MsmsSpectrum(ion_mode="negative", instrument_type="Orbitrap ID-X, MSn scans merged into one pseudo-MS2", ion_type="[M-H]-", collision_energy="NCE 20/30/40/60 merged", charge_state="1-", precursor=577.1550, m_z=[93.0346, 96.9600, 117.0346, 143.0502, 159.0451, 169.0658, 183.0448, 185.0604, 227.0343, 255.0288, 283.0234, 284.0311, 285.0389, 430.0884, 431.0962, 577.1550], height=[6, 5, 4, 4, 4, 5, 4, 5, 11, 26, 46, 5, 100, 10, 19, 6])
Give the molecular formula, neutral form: C27H30O14
Which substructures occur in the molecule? phenol; alcohol; glycoside; benzene ring
Title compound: Kaempferitrin
Report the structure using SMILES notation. CC1OC(Oc2cc(O)c3c(=O)c(OC4OC(C)C(O)C(O)C4O)c(-c4ccc(O)cc4)oc3c2)C(O)C(O)C1O
Taxa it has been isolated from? Arabidopsis thaliana, Chenopodiastrum murale and 35 more
